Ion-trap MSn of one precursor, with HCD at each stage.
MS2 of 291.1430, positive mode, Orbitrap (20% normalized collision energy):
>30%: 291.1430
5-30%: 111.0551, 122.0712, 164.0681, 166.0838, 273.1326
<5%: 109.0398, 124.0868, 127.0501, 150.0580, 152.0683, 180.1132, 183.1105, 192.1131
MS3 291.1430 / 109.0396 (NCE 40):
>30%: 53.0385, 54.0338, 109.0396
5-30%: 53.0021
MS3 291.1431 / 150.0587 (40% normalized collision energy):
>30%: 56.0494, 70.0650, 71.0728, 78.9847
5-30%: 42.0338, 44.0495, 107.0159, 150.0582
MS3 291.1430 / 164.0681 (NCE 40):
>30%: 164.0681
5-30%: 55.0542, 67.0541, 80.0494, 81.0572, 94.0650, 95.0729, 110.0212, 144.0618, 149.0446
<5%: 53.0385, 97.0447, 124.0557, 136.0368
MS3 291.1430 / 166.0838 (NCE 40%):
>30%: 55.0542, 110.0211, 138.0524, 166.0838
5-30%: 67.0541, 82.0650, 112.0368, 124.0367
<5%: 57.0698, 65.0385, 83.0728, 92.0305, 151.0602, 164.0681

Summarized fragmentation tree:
C12H18F3N4O+, minus C7H13F3N2 gives C5H5N2O+
C12H18F3N4O+, minus C5H9N3O gives C7H9F3N+
C12H18F3N4O+, minus C5H7N3O gives C7H11F3N+
Question: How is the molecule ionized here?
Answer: [M+H]+
Question: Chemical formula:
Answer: C12H17F3N4O
Question: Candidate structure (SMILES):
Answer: Cc1cc(C(=O)NCC2CCN(CC(F)(F)F)C2)n[nH]1
Question: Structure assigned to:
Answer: 3-methyl-N-{[1-(2,2,2-trifluoroethyl)pyrrolidin-3-yl]methyl}-1H-pyrazole-5-carboxamide
